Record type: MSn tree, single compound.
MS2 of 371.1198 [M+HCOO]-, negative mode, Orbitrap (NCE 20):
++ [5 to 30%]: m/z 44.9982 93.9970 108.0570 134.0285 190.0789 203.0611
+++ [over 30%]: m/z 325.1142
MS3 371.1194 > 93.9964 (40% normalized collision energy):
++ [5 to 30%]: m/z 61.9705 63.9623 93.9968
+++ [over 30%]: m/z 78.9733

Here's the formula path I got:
C15H20FN4O4S- -(C14H16FN3O2)-> CH4NO2S-
Q: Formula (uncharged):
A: C14H19FN4O2S
Q: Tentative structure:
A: Cc1cc(F)ccc1Cn1cc(C(C)(C)NS(C)(=O)=O)nn1
